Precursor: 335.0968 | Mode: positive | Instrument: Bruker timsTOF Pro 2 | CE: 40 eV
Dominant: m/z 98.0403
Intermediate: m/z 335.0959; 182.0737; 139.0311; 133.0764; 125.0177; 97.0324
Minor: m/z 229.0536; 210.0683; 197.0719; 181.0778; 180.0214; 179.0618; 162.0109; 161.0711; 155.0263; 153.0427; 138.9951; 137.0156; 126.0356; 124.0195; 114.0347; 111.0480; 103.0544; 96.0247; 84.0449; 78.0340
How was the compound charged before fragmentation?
[M+H]+
Chemical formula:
C17H16ClFN2O2
Groups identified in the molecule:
amide; benzene ring; pyridine; morpholine; aryl fluoride; aryl chloride
What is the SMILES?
CC1COC(c2ccccc2Cl)CN1C(=O)c1ccncc1F
